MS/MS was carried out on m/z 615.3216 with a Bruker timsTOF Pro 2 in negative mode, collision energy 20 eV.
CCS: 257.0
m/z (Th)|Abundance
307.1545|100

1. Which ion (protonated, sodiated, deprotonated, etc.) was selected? [2M-H]-
2. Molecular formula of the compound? C18H20N4O
3. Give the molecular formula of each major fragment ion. 307.1545 C18H19N4O-
